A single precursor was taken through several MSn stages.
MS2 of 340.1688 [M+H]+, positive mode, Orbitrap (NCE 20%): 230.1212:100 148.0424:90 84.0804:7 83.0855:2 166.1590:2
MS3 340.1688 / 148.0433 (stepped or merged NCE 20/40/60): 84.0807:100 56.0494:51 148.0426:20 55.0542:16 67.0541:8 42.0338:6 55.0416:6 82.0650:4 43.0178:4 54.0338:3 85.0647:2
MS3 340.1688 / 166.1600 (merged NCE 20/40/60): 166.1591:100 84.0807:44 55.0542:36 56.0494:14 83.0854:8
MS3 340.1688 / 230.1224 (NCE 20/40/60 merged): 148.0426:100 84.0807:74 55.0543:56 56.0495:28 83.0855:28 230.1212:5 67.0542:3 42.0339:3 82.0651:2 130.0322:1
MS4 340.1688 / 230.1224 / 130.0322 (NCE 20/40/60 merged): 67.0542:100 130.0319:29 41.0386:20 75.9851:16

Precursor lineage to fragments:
C16H26N3O3S+, minus C11H16N2O gives C5H10NO2S+
C16H26N3O3S+, minus C5H6N2O gives C11H20NO2S+, minus C6H12O gives C5H8NOS+
{"formula": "C16H25N3O3S", "smiles": "Cc1ccc(OC2CCCN(S(=O)(=O)C3CCCCC3)C2)nn1"}
